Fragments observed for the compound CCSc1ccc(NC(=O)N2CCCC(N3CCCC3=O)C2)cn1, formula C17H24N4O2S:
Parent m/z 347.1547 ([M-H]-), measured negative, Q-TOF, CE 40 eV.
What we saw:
peak(150.997, 100); peak(274.103, 99); peak(190.057, 50); peak(84.045, 30); peak(318.116, 23);
peak(135.003, 19); peak(179.029, 17); peak(234.069, 16); peak(189.048, 10); peak(149.989, 9);
peak(262.103, 8); peak(163.033, 7); peak(317.109, 4); peak(124.010, 3); peak(206.038, 3);
peak(232.055, 2); peak(163.037, 2)
Collision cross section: 191.8
